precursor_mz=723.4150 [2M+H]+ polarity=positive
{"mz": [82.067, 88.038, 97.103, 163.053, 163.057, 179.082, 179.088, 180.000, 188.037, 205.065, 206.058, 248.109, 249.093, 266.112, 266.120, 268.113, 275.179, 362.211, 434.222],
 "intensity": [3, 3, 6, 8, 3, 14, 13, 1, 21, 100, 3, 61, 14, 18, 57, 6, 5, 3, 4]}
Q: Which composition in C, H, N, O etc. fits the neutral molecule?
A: C16H31N3O4S
Q: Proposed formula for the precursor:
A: C32H63N6O8S2+
Q: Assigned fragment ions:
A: 362.211 C16H32N3O4S+; 188.037 C7H10NO3S+; 163.053 C5H11N2O2S+; 97.103 C7H13+; 88.038 C3H6NO2+
Q: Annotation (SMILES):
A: NS(=O)(=O)CC1CCN(C(=O)NCCOC2CCCCCC2)CC1
Q: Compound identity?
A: N-[2-(cycloheptyloxy)ethyl]-4-(sulfamoylmethyl)piperidine-1-carboxamide
Q: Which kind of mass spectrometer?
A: Bruker timsTOF Pro 2
Q: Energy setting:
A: 60 eV
Q: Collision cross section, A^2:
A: 268.0
